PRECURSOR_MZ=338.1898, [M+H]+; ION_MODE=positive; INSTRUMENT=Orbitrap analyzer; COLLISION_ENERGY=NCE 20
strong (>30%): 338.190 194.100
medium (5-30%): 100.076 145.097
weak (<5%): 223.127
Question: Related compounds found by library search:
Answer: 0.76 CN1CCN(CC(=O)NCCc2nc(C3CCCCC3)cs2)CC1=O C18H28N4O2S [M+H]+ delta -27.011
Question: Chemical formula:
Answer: C17H27N3O2S
Question: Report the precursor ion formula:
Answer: C17H28N3O2S+
Question: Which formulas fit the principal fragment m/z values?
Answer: 194.100 C11H16NS+; 145.097 C6H13N2O2+; 100.076 C5H10NO+
Question: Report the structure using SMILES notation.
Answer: O=C(CN1CCOCC1)NCCc1nc(C2CCCCC2)cs1
